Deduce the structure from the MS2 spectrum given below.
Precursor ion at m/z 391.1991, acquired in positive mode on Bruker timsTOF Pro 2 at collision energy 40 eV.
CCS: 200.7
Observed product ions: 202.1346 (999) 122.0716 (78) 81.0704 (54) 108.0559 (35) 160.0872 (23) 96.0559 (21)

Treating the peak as [M+H]+ leaves a neutral of 391.1991 - 1.0073 = 390.1918 Da.
Of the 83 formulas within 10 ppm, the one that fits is C20H22N8O (+0.4 ppm, RDBE 14).
Peak-by-peak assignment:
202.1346 C12H16N3+, loss of C8H7N5O
122.0716 C6H8N3+, loss of C14H15N5O
108.0559 C5H6N3+, loss of C15H17N5O
81.0704 C6H9+, loss of C14H14N8O
Fragment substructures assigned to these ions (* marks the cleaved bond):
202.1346 *C1CC2CCCCC2N1c1ncccn1
81.0704 *C1CCCCC1*
Confirmed: O=C(Nc1cnn(-c2ncccn2)c1)C1CC2CCCCC2N1c1ncccn1 (C20H22N8O).
